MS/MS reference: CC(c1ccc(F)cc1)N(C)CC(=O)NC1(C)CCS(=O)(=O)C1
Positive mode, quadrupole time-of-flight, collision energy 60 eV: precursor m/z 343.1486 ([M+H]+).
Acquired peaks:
- major [over 30%]: 103.055	123.061
- moderate [5 to 30%]: 77.039
- minor [up to 5%]: 97.046	102.047	121.045	95.030
